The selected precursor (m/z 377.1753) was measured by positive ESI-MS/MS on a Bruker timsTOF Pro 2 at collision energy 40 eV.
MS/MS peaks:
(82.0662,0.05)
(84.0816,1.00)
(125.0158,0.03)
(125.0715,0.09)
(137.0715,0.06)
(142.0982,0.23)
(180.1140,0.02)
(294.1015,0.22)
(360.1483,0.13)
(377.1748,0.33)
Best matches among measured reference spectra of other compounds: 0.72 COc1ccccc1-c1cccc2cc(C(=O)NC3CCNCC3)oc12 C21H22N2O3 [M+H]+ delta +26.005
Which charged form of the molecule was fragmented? [M+H]+
Possible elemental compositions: C14H31ClFN2O4P (-3.7 ppm), C19H25ClN4O2 (+3.8 ppm), C13H24N6O7 (-7.0 ppm); 94 CHNOPSFCl formulas within 10 ppm
Chemical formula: C19H25ClN4O2
Interpreted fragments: 294.1015 C14H17ClN3O2+; 142.0982 C6H12N3O+; 84.0816 C5H10N+
Write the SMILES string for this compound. O=C(Cc1cccc(Cl)c1)N1CCC2C(C1)NC(=O)N2C1CCNCC1
